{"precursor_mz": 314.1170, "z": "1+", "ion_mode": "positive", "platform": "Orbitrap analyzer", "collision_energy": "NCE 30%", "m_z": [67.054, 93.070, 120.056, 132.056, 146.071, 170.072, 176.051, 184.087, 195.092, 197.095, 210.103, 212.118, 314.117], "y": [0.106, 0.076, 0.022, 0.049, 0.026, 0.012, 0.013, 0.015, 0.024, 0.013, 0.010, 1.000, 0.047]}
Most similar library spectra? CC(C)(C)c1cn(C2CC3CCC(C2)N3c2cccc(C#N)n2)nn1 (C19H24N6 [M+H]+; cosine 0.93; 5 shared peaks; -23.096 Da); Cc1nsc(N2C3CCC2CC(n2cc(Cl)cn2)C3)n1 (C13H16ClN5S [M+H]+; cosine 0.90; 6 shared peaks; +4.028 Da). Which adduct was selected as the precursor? [M+H]+. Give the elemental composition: C16H16ClN5. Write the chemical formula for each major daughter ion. 212.118 C13H14N3+, 93.070 C7H9+, 67.054 C5H7+. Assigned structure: N#Cc1ncccc1N1C2CCC1CC(n1cc(Cl)cn1)C2.
